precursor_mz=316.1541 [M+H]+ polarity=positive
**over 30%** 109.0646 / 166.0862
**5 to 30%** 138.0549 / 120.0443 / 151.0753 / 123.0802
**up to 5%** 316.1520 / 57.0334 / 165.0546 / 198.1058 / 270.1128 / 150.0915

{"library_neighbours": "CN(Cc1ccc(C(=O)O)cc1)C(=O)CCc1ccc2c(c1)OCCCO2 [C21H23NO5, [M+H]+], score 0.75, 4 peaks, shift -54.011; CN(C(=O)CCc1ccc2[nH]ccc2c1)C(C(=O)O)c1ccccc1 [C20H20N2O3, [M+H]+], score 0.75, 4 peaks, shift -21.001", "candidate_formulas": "C18H21NO4 (-0.7 ppm), C10H25N3O6S (+1.3 ppm), C10H23ClFN5O3 (-1.7 ppm), C19H17N5 (-5.0 ppm); 20 CHNOPSFCl formulas within 5 ppm", "formula": "C18H21NO4", "fragments": "166.0862 C9H12NO2+; 138.0549 C7H8NO2+; 109.0646 C7H9O+", "groups": "ester; amide; benzene ring; furan", "smiles": "CCOC(=O)c1ccc(NC(=O)CCc2ccc(CC)o2)cc1", "instrument": "Orbitrap ID-X", "collision_energy": "NCE 20%"}
